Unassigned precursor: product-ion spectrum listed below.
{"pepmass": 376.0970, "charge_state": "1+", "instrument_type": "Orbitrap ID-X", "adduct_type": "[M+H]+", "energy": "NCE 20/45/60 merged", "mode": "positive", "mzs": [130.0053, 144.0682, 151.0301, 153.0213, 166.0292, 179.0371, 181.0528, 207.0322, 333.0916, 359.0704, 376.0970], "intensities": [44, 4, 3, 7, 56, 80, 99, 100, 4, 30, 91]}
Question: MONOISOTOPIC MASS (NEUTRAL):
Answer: 375.0898
Question: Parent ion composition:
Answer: C17H16ClFN5O2+
Question: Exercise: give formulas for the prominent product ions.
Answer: 207.0322 C10H8ClN2O+, 181.0528 C9H10ClN2+, 179.0371 C9H8ClN2+
Question: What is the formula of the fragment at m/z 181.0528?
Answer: C9H10ClN2+
Question: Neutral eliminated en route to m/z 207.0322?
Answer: C7H8FN3O
Question: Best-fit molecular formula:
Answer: C17H15ClFN5O2
Question: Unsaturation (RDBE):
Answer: 12
Question: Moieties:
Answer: amide, urea, benzene ring, pyridine, imidazole, aryl fluoride, aryl chloride
Question: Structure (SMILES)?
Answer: CCc1nc2ccc(Cl)cn2c1C(=O)Nc1ccc(F)c(NC(N)=O)c1
